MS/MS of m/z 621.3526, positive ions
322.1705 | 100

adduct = [2M+Na]+
formula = C15H23F2N3O
precursor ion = C30H46F4N6NaO2+
fragments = 322.1705 C15H23F2N3NaO+
instrument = Bruker timsTOF Pro 2
collision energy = 20 eV
ccs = 245.4
